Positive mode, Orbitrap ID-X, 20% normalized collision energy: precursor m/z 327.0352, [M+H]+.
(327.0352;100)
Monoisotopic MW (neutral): 326.0281
Neutral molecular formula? C17H11ClN2OS
